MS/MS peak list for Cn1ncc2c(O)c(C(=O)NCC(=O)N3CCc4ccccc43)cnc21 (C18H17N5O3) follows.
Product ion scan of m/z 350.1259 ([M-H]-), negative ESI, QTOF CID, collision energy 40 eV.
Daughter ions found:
+++ [>30%]:
187.062 [C9H7N4O-] 172.040 [C10H6NO2-] 147.044 132.057 [C7H6N3-] 173.046 [C8H5N4O-] 203.058 [C9H7N4O2-]
++ [5-30%]:
148.052 [C7H6N3O-] 116.051 [C8H6N-]
CCS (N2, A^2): 186.5
